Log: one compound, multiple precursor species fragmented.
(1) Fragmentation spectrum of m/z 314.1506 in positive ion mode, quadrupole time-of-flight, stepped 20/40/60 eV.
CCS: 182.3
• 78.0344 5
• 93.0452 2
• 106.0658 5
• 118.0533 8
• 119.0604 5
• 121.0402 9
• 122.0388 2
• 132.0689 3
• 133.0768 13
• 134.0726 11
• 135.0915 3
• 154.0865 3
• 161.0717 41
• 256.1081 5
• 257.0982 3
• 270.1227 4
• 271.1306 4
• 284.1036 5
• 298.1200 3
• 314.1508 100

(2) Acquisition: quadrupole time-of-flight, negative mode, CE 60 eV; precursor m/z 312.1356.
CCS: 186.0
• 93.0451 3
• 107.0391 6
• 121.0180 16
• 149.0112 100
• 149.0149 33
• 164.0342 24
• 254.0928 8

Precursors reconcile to 313.1433 from 314.1506 as [M+H]+, 313.1429 from 312.1356 as [M-H]-.
FORMULA: C17H19N3O3
FRAGMENTS: from the [M+H]+ precursor, 161.0717 C9H9N2O+; 134.0726 C7H8N3+; 133.0768 C8H9N2+; 121.0402 C6H5N2O+; 118.0533 C7H6N2+
SMILES: COc1cc(NC(=O)c2ccc(NC3CC3)nc2)cc(OC)c1
